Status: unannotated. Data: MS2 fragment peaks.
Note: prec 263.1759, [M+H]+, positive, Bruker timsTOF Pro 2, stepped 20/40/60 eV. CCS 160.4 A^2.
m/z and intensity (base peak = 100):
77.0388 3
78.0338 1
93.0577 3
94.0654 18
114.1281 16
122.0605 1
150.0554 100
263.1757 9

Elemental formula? C15H22N2O2. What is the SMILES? Cc1cc(C)c(C(=O)N2CCCCCCC2)c(=O)[nH]1.
